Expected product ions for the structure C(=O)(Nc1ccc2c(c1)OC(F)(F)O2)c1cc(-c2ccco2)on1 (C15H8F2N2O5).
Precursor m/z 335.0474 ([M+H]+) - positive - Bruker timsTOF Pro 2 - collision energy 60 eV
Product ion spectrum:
95.014|1.000
106.030|0.436
78.035|0.250
117.023|0.127
80.013|0.123 C4H2NO+
162.019|0.094 C8H4NO3+
145.041|0.069
172.021|0.051 C7H4F2NO2+
CCS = 173.6
